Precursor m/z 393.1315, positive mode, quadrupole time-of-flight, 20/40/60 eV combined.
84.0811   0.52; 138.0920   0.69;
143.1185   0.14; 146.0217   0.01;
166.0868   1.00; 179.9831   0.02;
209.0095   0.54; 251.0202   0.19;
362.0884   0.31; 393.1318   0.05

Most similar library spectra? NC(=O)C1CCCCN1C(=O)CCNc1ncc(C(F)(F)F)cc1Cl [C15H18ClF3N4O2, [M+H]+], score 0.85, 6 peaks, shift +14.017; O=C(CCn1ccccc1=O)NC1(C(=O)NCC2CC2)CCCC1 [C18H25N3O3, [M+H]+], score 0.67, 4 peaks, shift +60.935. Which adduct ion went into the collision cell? [M+H]+. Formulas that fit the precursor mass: C14H25ClF3N2O3P (-0.3 ppm), C19H24F4S2 (-3.4 ppm), C16H20ClF3N4O2 (+3.9 ppm), C17H15F3N6O2 (+8.6 ppm); 160 CHNOPSFCl formulas within 10 ppm. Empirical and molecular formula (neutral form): C16H20ClF3N4O2. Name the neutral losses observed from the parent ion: CH5N (methylamine) to 362.0884. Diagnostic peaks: 84.0811 = tetrahydropyridinium (piperidine type). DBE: 7. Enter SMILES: c1nc(NCCC(=O)N2CCCCC2C(=O)NC)c(Cl)cc1C(F)(F)F.
